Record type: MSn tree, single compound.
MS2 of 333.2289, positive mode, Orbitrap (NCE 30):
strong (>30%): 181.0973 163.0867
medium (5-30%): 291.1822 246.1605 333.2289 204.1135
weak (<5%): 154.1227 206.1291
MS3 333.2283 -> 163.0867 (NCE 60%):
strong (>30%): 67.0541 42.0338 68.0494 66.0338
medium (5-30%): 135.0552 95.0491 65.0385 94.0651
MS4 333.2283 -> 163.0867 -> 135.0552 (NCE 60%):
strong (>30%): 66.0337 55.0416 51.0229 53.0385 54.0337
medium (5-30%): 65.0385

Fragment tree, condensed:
C18H29N4O2+ -(C9H18N2O)-> C9H11N2O+ -(C2H4)-> C7H7N2O+
{"adduct": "[M+H]+", "formula": "C18H28N4O2", "smiles": "CC1CN(C(=O)c2nn(C)c3c2CCCC3)CC1N1CCOCC1"}
